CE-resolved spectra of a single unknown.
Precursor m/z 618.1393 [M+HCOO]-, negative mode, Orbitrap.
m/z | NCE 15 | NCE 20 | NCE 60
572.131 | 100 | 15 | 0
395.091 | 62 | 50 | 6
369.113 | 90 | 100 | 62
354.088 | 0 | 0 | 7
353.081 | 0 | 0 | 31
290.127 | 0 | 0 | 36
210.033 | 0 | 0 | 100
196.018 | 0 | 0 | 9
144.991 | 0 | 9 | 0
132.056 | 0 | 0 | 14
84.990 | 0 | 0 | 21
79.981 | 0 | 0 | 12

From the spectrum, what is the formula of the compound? C25H22F3N7O4S. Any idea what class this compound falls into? Amines. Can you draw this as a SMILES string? CN(c1ccc(NC(=O)Nc2ccc(OC(F)(F)F)cc2)cc1)c1ccnc(Nc2cccc(S(N)(=O)=O)c2)n1.
